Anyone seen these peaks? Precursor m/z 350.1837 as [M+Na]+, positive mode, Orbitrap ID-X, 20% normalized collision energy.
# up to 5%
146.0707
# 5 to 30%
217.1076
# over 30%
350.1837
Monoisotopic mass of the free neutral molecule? 327.1947. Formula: C19H25N3O2. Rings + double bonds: 9. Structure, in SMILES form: n1cc(C(=O)N2CC(C)CC(C)C2)c(COC)n1-c1ccccc1.
